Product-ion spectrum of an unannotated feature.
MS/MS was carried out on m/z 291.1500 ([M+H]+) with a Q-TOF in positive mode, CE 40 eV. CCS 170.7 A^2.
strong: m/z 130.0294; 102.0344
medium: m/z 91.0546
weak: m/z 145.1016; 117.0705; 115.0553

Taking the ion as [M+H]+, the neutral mass is 291.1500 - 1.0073 = 290.1427 Da.
10 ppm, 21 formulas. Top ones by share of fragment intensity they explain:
C16H19FN2O2 -1.1 ppm, 100%
C19H18N2O +2.8 ppm, 100%
C12H15FN8 +8.1 ppm, 100%
Candidates C19H18N2O and C12H15FN8 share identical fragment coverage; final call C19H18N2O (+2.8 ppm, RDBE 12).
How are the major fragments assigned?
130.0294 C8H4NO+, loss of C11H15N
117.0705 C9H9+, loss of C10H10N2O
102.0344 C7H4N+, loss of C12H15NO
91.0546 C7H7+, loss of C12H12N2O; benzyl/tropylium
Assign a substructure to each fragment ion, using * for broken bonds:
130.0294 *C(=O)c1ccc(C#N)cc1
117.0705 *CC(*)Cc1ccccc1
102.0344 *c1ccc(C#N)cc1
91.0546 *Cc1ccccc1
Solution: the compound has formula C19H18N2O and SMILES c1ccccc1CC1CCCN1C(=O)c1ccc(C#N)cc1.
Record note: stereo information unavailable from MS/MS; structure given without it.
